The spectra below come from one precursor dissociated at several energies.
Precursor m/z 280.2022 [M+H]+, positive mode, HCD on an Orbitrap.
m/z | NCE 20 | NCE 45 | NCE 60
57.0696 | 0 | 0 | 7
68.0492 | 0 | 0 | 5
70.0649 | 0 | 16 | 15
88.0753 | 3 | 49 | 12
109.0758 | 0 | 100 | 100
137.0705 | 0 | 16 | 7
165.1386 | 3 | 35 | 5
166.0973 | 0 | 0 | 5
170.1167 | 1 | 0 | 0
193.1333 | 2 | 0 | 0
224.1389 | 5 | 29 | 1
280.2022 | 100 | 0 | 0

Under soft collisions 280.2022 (C15H26N3O2+) leads; under hard collisions 109.0758 (C6H9N2+) leads.
FORMULA	C15H25N3O2
SMILES	Cc1nn(CC(C)C)c(C)c1CC(=O)N1CC(C)(O)C1
